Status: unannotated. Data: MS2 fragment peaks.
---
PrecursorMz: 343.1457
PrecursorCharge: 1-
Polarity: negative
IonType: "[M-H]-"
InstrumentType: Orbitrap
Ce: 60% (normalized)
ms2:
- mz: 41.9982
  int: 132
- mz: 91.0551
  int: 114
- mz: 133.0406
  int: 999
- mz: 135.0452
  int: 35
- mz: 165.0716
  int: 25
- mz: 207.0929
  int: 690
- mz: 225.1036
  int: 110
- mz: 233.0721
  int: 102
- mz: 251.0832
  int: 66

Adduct [M-H]- -> M = 343.1457 + 1.0073 = 344.1530 Da
32 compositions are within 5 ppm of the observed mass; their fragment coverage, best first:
C13H22FN6O2P +1.1 ppm, 100%
C22H20N2O2 +1.4 ppm, 100%
C12H18F2N8O2 +2.6 ppm, 100%
Tied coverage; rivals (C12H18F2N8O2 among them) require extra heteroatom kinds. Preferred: C22H20N2O2, +1.4 ppm, RDBE 14.
Assigned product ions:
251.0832 C15H11N2O2-, loss of C7H8
233.0721 C15H9N2O-, loss of C7H10O
225.1036 C14H13N2O-, loss of C8H6O
207.0929 C14H11N2-, loss of C8H8O2
133.0406 C7H5N2O-, loss of C15H14O
91.0551 C7H7-, loss of C15H12N2O2
41.9982 CNO-, loss of C21H19NO; cyanate
The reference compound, Cc1ccccc1C(=O)Nc1ccccc1NC(=O)c1ccccc1C, has the formula C22H20N2O2.
